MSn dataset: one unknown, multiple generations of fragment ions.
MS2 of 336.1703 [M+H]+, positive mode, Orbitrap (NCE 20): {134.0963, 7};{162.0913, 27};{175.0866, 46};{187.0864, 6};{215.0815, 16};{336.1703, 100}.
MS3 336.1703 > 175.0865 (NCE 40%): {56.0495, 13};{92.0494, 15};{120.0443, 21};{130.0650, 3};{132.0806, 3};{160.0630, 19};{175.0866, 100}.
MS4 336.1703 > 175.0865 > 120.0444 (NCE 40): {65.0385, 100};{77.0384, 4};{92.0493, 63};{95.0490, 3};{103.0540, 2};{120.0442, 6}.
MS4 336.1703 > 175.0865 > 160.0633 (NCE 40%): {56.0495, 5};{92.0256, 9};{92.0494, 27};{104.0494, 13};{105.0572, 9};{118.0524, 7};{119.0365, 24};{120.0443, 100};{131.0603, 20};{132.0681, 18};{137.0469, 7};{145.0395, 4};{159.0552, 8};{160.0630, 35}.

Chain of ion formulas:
C20H22N3O2+ -(C10H11NO)-> C10H11N2O+ -(C3H5N)-> C7H6NO+
C20H22N3O2+ -(C10H11NO)-> C10H11N2O+ -(CH3)-> C9H8N2O+
Which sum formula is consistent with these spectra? C20H21N3O2
Proposed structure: CCc1nc(OCC(=O)N(CC)c2ccccc2)c2ccccc2n1
